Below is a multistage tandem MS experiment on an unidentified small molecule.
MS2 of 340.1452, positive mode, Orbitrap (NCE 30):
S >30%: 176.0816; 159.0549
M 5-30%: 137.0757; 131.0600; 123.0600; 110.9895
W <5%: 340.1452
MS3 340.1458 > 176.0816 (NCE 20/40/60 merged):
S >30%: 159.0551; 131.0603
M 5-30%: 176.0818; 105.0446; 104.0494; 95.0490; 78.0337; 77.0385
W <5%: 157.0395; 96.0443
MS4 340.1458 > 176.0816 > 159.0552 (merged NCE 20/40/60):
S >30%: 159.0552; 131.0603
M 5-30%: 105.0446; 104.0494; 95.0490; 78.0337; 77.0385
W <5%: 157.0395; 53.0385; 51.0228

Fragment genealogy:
C19H19FN3O2+ -(C10H9FO)-> C9H10N3O+ -(H3N)-> C9H7N2O+
Question: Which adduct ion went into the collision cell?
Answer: [M+H]+
Question: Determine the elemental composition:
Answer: C19H18FN3O2
Question: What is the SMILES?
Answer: Cc1cc(CCC(=O)NCc2nccnc2-c2ccoc2)ccc1F
